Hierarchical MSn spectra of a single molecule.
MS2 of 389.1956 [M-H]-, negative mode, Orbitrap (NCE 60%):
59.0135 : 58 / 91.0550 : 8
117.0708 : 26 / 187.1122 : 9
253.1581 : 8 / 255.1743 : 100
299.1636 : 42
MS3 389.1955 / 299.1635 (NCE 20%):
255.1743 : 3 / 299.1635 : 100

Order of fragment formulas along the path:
C22H29O6-, minus C3H6O3 gives C19H23O3-
FORMULA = C22H30O6
NP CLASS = Terpenoids / Diterpenoids / Colensane and Clerodane diterpenoids
SMILES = C(Cc1ccoc1)C1(C)C(C)CCC2(CO)C(C(=O)O)=CC(OC(C)=O)CC21
REPORTED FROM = Baccharis halimifolia
